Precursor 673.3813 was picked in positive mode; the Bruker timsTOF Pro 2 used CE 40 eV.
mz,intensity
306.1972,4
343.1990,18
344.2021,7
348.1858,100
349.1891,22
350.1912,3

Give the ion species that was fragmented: [2M+Na]+. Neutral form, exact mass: 325.1966. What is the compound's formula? C17H25F2N3O. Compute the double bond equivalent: 6. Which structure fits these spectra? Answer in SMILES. C1CC1N(C(=O)c1cnn(C)c1C(F)F)C1CCC(CC)CC1. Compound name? N-cyclopropyl-5-(difluoromethyl)-N-(4-ethylcyclohexyl)-1-methyl-1H-pyrazole-4-carboxamide.
